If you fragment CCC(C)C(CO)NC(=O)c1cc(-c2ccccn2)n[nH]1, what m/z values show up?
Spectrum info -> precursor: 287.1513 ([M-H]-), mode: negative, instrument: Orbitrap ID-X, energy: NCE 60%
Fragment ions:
(144.0555 100.0)  (41.9979 25.1)  (40.0187 11.0)  (116.0495 6.6)  (65.0138 3.9)  (103.0292 3.4)
